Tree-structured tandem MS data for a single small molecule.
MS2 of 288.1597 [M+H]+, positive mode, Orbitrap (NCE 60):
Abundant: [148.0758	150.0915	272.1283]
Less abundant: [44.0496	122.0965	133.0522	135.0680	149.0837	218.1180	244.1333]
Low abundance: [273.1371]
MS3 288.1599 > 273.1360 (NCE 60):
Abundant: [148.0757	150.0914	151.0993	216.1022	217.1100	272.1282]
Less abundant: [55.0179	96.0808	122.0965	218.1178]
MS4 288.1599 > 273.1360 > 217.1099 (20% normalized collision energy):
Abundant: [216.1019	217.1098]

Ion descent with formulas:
C17H22NO3+ -(CH3)-> C16H19NO3+ -(C3H4O)-> C13H15NO2+
Provide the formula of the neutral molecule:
C17H21NO3
Which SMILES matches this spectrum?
COc1ccc(C23CCC(=O)C=C2N(C)CC3)cc1OC
Identify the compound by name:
D7-Mesembrenone
